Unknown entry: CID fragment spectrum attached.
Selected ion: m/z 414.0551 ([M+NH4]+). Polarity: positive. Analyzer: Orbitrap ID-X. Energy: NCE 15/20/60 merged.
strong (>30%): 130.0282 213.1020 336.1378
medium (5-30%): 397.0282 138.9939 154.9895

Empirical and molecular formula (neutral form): C13H17ClN2O6S2. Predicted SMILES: CS(=O)(=O)N1CCCN(S(=O)(=O)c2cc(Cl)cc(C(=O)O)c2)CC1.
